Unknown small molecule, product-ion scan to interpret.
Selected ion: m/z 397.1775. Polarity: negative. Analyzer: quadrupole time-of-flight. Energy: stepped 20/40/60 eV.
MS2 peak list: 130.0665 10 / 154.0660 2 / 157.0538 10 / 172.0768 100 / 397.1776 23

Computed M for [M-H]-: 397.1775 + 1.0073 = 398.1848
Accurate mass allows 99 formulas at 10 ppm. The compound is C22H26N2O5 (+1.5 ppm, 11 rings plus double bonds).
The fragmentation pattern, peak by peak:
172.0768 C11H10NO-, loss of C11H15NO4
157.0538 C10H7NO-, loss of C12H18NO4
130.0665 C9H8N-, loss of C13H17NO5
Putative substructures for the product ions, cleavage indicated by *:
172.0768 *c1cc(-c2ccc(CC)cc2)on1
157.0538 *Cc1ccc(-c2cc(*)no2)cc1
Final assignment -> 2-{2-[5-(4-ethylphenyl)-1,2-oxazole-3-carbonyl]-8-oxa-2-azaspiro[4.5]decan-3-yl}acetic acid, C22H26N2O5, CCc1ccc(-c2cc(C(=O)N3CC4(CCOCC4)CC3CC(=O)O)no2)cc1
